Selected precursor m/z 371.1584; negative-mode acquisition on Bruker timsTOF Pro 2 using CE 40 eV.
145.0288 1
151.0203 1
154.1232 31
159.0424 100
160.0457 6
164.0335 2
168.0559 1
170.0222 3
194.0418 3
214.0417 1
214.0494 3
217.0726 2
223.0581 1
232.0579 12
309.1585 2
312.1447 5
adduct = [M-H]-
neutral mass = 372.1661
candidate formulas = C18H23F3N2O3 (-1.1 ppm), C10H26Cl2N10O (-3.0 ppm), C16H25FN4O3S (+6.8 ppm); 82 CHNOPSFCl formulas within 10 ppm
formula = C18H23F3N2O3
precursor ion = C18H22F3N2O3-
smiles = CC1CC(C(=O)N(CC(=O)O)Cc2ccc(C(F)(F)F)cc2)CCN1C
